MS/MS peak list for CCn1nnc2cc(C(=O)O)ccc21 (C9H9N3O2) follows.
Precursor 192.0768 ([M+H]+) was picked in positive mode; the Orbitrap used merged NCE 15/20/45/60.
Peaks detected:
m/z (Th)	53.0383	63.0226	65.0382	80.0491	81.0331	90.0335	108.0441	118.0397	164.0453	192.0766
int	0.07	0.04	0.11	0.18	0.03	0.05	0.09	0.03	0.35	1.00
label	-	-	-	-	-	-	-	C6H4N3+	C7H6N3O2+	C9H10N3O2+
